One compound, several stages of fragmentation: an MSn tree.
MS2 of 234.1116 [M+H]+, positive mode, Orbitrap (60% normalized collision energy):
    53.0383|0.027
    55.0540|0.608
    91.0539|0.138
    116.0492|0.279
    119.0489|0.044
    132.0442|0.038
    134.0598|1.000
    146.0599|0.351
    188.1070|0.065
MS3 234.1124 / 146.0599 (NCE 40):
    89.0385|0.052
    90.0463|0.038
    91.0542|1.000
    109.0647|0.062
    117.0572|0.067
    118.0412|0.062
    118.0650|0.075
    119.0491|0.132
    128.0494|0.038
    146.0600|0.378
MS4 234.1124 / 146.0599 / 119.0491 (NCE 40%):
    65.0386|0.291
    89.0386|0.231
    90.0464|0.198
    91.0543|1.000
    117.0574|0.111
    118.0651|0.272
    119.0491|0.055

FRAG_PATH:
C13H16NO3+, minus C4H8O2 gives C9H8NO+, minus CHN gives C8H7O+
Which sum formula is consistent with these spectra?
C13H15NO3
Assign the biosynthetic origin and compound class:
Alkaloids / Pseudoalkaloids / Isoindole alkaloids
Compound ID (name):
(2R)-3-methyl-2-(1-oxo-2,3-dihydro-1H-isoindol-2-yl)butanoic acid
Output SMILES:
CC(C)C(C(=O)O)N1Cc2ccccc2C1=O
Organisms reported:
Hericium erinaceus
